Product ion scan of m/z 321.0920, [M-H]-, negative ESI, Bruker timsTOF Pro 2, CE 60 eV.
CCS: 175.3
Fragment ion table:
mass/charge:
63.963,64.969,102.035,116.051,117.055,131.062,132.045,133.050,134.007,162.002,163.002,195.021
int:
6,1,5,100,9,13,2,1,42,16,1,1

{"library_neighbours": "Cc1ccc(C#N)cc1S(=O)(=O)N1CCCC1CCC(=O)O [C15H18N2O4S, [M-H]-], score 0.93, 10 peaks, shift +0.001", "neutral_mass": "322.0987", "candidate_formulas": "C7H20ClFN6O3S (+0.8 ppm), C15H18N2O4S (+1.7 ppm), C12H16F6O3 (-3.4 ppm), C11H20ClN4O3P (+9.7 ppm); 68 CHNOPSFCl formulas within 10 ppm", "formula": "C15H18N2O4S", "precursor_ion": "C15H17N2O4S-", "groups": "carboxylic acid; nitrile; sulfonamide; benzene ring; piperidine", "smiles": "c1(S(=O)(=O)N2CCC(C(=O)O)C(C)C2)cc(C#N)ccc1C"}
